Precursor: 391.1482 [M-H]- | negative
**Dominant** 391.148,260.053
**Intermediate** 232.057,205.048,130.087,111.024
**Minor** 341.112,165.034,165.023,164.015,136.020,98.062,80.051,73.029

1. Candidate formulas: C20H22F2N2O4 (+1.8 ppm), C18H24F4N2OS (+2.4 ppm), C13H25FN8OS2 (-5.6 ppm), C15H31ClFO6P (+6.1 ppm); 132 CHNOPSFCl formulas within 10 ppm
2. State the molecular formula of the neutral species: C20H22F2N2O4
3. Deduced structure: COCC1CN(C(=O)NCc2ccc(Oc3ccccc3F)c(F)c2)CCO1
4. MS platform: Bruker timsTOF Pro 2
5. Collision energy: stepped 20/40/60 eV
6. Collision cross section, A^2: 200.0
